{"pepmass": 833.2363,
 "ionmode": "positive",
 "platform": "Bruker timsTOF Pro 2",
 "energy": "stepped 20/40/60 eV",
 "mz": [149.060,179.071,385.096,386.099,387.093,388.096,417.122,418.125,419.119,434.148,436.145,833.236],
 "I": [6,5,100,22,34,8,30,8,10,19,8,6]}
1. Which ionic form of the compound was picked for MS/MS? [2M+H]+
2. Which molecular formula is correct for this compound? C21H21ClN2O5
3. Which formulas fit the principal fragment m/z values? 417.122 C21H22ClN2O5+; 385.096 C20H18ClN2O4+; 179.071 C10H11O3+; 149.060 C9H9O2+
4. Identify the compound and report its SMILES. COC(=O)c1cc(CNC(=O)c2ccc(Cl)c(N3CCCC3=O)c2)ccc1OC
